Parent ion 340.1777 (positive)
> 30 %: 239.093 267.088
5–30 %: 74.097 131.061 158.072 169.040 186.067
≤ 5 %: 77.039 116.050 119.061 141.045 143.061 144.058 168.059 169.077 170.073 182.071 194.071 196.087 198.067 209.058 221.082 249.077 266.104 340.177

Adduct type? [M+H]+. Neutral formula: C18H21N5O2. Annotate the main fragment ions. 267.088 C14H11N4O2+; 249.077 C14H9N4O+; 239.093 C13H11N4O+; 74.097 C4H12N+. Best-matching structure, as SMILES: CC(C)CNC(=O)CCc1nc2c(cnn2-c2ccccc2)c(=O)[nH]1. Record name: N-(2-methylpropyl)-3-{4-oxo-1-phenyl-1H,4H,5H-pyrazolo[3,4-d]pyrimidin-6-yl}propanamide. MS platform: Bruker timsTOF Pro 2. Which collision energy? 20/40/60 eV combined. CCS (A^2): 181.6.
